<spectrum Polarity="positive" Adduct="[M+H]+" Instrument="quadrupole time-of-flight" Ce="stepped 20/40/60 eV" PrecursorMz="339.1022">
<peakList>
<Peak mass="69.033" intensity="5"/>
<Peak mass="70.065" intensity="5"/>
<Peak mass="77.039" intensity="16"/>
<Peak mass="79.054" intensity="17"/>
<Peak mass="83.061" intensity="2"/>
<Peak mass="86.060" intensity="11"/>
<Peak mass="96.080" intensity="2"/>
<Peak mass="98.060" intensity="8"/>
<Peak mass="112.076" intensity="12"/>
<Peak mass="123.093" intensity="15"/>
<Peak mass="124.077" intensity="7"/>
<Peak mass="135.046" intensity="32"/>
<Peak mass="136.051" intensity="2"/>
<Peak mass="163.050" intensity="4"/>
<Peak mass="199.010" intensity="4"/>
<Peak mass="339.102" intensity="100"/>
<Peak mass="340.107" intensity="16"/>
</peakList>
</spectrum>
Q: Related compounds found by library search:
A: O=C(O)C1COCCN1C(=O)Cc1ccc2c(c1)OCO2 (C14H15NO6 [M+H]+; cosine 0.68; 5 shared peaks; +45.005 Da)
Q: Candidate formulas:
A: C15H18N2O5S (+3.8 ppm), C15H18F4O2S (-4.3 ppm), C10H16ClF5N4O (+4.9 ppm), C12H16F2N2O7 (+7.0 ppm); 92 CHNOPSFCl formulas within 10 ppm
Q: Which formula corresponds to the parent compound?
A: C15H18N2O5S
Q: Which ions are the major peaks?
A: 135.046 C8H7O2+, 123.093 C7H11N2+, 112.076 C6H10NO+, 79.054 C6H7+, 77.039 C6H5+
Q: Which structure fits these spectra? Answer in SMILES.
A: Cc1cc(S(=O)(=O)N2CC(N3CCCC3=O)C2)ccc1C(=O)O
